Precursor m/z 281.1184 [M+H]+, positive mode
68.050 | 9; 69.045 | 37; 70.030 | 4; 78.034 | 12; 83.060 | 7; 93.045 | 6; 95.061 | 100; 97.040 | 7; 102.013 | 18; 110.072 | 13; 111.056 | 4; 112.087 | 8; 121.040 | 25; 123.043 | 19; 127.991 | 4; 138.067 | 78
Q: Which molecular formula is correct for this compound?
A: C11H16N6OS
Q: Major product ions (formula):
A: 138.067 C6H8N3O+, 121.040 C6H5N2O+, 95.061 C5H7N2+
Q: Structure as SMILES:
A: Cc1nn(C(C)C)c(C)c1NC(=O)Nc1nncs1
Q: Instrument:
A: Bruker timsTOF Pro 2
Q: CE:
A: 60 eV
Q: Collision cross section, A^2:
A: 168.8
